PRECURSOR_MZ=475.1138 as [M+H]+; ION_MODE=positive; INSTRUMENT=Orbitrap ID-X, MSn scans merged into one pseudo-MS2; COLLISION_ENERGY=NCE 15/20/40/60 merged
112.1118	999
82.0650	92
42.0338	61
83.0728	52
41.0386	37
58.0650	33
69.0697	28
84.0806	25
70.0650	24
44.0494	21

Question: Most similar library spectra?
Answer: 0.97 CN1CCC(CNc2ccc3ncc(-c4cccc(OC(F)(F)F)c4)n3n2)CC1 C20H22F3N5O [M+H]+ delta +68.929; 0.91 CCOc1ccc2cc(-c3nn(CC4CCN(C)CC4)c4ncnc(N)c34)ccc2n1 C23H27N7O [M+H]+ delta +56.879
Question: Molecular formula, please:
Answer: C22H24BrFN4O2
Question: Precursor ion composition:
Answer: C22H25BrFN4O2+
Question: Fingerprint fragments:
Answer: 84.0806 = tetrahydropyridinium (piperidine type)
Question: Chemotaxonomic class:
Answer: Diazanaphthalenes / Benzodiazines
Question: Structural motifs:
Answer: methoxy; tertiary amine; aniline nitrogen; benzene ring; piperidine; pyrimidine; aryl fluoride
Question: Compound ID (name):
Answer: Vandetanib
Question: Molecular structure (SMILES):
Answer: COc1cc2c(Nc3ccc(Br)cc3F)ncnc2cc1OCC1CCN(C)CC1
